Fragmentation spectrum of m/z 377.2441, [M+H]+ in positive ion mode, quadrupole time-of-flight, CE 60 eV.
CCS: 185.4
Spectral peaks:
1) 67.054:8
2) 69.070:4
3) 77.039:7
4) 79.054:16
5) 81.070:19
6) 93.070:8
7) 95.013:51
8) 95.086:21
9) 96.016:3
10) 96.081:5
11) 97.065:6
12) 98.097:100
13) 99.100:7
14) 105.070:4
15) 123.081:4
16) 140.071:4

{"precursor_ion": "C21H33N2O4+", "formula": "C21H32N2O4", "rdbe": "7", "groups": "amide; furan", "name": "N-ethyl-N-{1-[3-(oxan-4-yl)propanoyl]azepan-4-yl}furan-3-carboxamide", "smiles": "C(CC(=O)N1CCCC(N(CC)C(=O)c2ccoc2)CC1)C1CCOCC1"}
